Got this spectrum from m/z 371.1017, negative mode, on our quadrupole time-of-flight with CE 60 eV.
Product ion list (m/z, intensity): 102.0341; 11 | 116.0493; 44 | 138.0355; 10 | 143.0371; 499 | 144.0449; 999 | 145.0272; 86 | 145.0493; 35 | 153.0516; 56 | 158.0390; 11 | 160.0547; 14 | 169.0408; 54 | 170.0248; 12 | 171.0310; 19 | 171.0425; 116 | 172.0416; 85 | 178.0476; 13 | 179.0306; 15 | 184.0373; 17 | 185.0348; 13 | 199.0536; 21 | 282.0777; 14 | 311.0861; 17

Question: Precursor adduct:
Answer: [M-H]-
Question: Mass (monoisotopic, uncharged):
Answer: 372.1086
Question: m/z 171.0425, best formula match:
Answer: C9H6F3-
Question: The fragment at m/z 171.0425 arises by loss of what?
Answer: C11H8N2O2
Question: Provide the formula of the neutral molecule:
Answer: C20H15F3N2O2
Question: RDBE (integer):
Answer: 13
Question: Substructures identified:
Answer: amide, benzene ring, pyridine, trifluoromethyl
Question: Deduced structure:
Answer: O=C(c1c[nH]c(=O)c2ccccc12)N1CCc2cccc(C(F)(F)F)c2C1
Question: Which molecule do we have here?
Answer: 4-[8-(trifluoromethyl)-1,2,3,4-tetrahydroisoquinoline-2-carbonyl]-1,2-dihydroisoquinolin-1-one
